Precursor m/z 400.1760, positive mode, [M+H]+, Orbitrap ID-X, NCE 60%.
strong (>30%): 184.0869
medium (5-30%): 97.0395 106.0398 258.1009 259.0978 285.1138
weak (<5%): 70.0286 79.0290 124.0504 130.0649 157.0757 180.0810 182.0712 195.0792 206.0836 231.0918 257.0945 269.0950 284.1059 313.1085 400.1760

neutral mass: 399.1695
precursor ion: C23H22N5O2+
fragments: 313.1085 C19H13N4O+, 285.1138 C18H13N4+
neutral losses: C4H9NO (morpholine) to 313.1085
formula: C23H21N5O2
rdbe: 16
groups: amide, aniline nitrogen, benzene ring, morpholine, imidazole
smiles: O=C(c1cccc(Nc2c(-c3ccccc3)nc3cnccn23)c1)N1CCOCC1
name: N-[3-(MORPHOLINE-4-CARBONYL)PHENYL]-2-PHENYLIMIDAZO[1,2-A]PYRAZIN-3-AMINE
